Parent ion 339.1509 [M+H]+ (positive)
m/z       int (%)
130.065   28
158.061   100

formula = C20H19FN2O2
fragments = 158.061 C10H8NO+; 130.065 C9H8N+
smiles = O=c1[nH]c2ccccc2cc1CN1CCOC(c2cccc(F)c2)C1
name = 3-{[2-(3-fluorophenyl)morpholin-4-yl]methyl}-1,2-dihydroquinolin-2-one
instrument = Bruker timsTOF Pro 2
collision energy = 40 eV
ccs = 182.5
